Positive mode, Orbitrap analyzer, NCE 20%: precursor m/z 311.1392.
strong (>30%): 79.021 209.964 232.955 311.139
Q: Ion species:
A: [M+H-H2O]+
Q: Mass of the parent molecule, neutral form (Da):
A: 328.1423
Q: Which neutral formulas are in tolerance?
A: C18H20N2O4 (+0.6 ppm), C11H20N8O2S (-1.5 ppm), C19H16N6 (-3.5 ppm), C14H27F2O2PS (-3.8 ppm); 24 CHNOPSFCl formulas within 5 ppm
Q: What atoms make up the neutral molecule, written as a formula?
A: C18H20N2O4
